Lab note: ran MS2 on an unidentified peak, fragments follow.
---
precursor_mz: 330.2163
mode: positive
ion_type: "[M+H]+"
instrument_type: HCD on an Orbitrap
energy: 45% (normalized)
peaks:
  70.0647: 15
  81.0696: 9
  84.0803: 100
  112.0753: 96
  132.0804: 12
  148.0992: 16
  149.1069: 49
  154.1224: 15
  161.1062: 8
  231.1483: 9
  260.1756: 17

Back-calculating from [M+H]+, 330.2163 - 1.0073 yields a neutral mass of 329.2090 Da.
Formula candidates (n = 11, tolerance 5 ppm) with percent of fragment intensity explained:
C12H24FN9O +0.7 ppm, 93%
C14H28ClN7 -1.4 ppm, 59%
C19H27N3O2 -4.0 ppm, 93%
Tie-break: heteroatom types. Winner C19H27N3O2 (-4.0 ppm, RDBE 8); runner-up C12H24FN9O needs more element kinds.
Fragments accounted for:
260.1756 C15H22N3O+, loss of C4H6O
231.1483 C14H19N2O+, loss of C5H9NO
154.1224 C9H16NO+, loss of C10H12N2O
149.1069 C9H13N2+, loss of C10H15NO2
148.0992 C9H12N2+, loss of C10H16NO2
132.0804 C9H10N+, loss of C10H18N2O2
112.0753 C6H10NO+, loss of C13H18N2O
84.0803 C5H10N+, loss of C14H18N2O2; tetrahydropyridinium (piperidine type)
70.0647 C4H8N+, loss of C15H20N2O2; pyrrolinium (proline/pyrrolidine immonium)
Matched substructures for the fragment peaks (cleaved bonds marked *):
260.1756 *N1CCCC(C(=O)N2CCCC2c2ccncc2)C1
154.1224 *C1CCCN(C(=O)CCC)C1
149.1069 *N1CCCC1c1ccncc1
148.0992 *N1CCCC1c1ccncc1
Candidate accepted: CCCC(=O)N1CCCC(C(=O)N2CCCC2c2ccncc2)C1, C19H27N3O2.
